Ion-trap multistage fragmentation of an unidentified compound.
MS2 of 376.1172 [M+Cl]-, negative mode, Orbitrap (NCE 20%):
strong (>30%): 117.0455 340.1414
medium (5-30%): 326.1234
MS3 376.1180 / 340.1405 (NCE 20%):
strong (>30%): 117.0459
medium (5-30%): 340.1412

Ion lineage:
C17H19ClN5O3-, minus ClH gives C17H18N5O3-
- What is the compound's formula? C17H19N5O3
- Any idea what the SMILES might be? COC(=O)C(C)(Cn1cnc2ccccc21)NC(=O)Cn1cccn1
